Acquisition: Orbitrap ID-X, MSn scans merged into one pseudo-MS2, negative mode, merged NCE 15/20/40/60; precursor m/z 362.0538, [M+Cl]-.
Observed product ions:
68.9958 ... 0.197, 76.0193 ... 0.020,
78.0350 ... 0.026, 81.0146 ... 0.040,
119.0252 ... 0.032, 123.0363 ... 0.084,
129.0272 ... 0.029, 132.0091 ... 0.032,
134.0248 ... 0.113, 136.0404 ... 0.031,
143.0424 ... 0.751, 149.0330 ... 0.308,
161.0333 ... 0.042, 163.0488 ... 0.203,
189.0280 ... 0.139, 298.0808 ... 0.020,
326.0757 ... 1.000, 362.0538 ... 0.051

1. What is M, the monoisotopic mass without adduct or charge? 327.0831
2. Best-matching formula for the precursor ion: C14H12ClF3N3O3-
3. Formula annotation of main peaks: 326.0757 C14H11F3N3O3-, 149.0330 C5H4F3N2-, 143.0424 C6H5F2N2-
4. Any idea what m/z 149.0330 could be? C5H4F3N2-
5. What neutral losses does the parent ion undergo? ClH (hydrogen chloride) to 326.0757
6. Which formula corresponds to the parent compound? C14H12F3N3O3
7. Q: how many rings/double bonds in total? 9
8. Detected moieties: amide; benzene ring; pyrazole; trifluoromethyl
9. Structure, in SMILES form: Cc1cc(C(F)(F)F)nn1CC(=O)Nc1ccc2c(c1)OCO2
10. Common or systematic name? N-(1,3-benzodioxol-5-yl)-2-[5-methyl-3-(trifluoromethyl)-1H-pyrazol-1-yl]acetamide
